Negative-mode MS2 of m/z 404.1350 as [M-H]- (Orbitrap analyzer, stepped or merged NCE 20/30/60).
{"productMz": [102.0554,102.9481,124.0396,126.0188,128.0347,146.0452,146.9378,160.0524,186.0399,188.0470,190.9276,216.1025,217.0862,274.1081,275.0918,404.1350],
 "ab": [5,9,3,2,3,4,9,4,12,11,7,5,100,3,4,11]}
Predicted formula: C20H23NO8. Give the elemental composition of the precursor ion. C20H22NO8-. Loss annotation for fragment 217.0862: C7H9NO5. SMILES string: CCCc1cc(=O)oc2c(C)c(OCC(=O)NC(CCC(=O)O)C(=O)O)ccc12. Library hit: EiM07-16914.
